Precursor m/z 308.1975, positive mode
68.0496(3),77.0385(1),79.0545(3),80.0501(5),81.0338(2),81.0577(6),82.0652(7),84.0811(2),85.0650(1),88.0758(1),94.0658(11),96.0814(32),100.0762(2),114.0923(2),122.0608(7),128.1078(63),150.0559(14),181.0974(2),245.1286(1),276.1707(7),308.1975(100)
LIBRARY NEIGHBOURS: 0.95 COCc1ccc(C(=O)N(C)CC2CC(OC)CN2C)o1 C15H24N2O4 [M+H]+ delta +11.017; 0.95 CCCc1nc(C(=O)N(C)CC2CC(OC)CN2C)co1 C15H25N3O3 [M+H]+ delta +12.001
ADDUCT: [M+H]+
CANDIDATE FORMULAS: C13H26FN3O4 (-1.7 ppm), C16H25N3O3 (+2.1 ppm), C11H26ClN7O (+4.8 ppm); 14 CHNOPSFCl formulas within 10 ppm
FORMULA: C16H25N3O3
FRAGMENTS: 276.1707 C15H22N3O2+; 150.0559 C8H8NO2+; 128.1078 C7H14NO+; 122.0608 C7H8NO+; 96.0814 C6H10N+; 94.0658 C6H8N+; 82.0652 C5H8N+; 81.0577 C5H7N+
SMILES: COc1cc(C(=O)N(C)CC2CC(OC)CN2C)cc(C)n1
NAME: 2-methoxy-N-{[(2S,4S)-4-methoxy-1-methylpyrrolidin-2-yl]methyl}-N,6-dimethylpyridine-4-carboxamide
INSTRUMENT: Bruker timsTOF Pro 2
COLLISION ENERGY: stepped 20/40/60 eV
CCS: 175.8
